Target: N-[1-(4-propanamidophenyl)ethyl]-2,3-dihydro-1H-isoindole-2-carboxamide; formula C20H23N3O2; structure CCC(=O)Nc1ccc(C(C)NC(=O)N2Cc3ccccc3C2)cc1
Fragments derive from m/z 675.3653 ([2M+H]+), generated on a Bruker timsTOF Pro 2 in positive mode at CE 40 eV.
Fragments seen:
- ++ (5-30%): 189.1029 [C11H13N2O+],120.0813 [C8H10N+],163.0872 [C9H11N2O+],338.1872 [C20H24N3O2+],146.0608 [C9H8NO+]
- +++ (30-100%): 176.1075 [C11H14NO+]
CCS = 249.8
